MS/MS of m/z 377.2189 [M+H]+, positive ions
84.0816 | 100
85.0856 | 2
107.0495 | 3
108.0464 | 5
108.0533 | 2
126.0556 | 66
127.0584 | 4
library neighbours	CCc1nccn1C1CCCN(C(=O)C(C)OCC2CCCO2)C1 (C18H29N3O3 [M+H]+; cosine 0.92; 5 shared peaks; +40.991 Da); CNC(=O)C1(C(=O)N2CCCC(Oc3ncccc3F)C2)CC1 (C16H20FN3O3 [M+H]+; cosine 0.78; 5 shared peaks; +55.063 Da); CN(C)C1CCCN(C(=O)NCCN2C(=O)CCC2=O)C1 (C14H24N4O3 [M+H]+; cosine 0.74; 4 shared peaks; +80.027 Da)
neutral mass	376.2111
formula	C19H28N4O4
fragments	126.0556 C6H8NO2+, 108.0464 C6H6NO+, 107.0495 C7H7O+, 84.0816 C5H10N+
smiles	Cc1cc(O)cc(=O)n1CCC(=O)N1CCN(C(=O)CN2CCCC2)CC1
instrument	Bruker timsTOF Pro 2
collision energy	60 eV
ccs	184.8
